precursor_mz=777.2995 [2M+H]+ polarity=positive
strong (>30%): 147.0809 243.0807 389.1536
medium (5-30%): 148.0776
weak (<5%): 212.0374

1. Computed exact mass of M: 388.1457
2. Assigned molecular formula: C20H24N2O4S
3. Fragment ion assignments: 212.0374 C9H10NO3S+, 147.0809 C10H11O+
4. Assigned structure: CNS(=O)(=O)c1cc(C(=O)NC2CCCc3c(O)cccc32)cc(C)c1C
5. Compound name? N-(5-hydroxy-1,2,3,4-tetrahydronaphthalen-1-yl)-3,4-dimethyl-5-(methylsulfamoyl)benzamide
6. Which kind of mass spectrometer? Bruker timsTOF Pro 2
7. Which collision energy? stepped 20/40/60 eV
8. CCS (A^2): 278.5
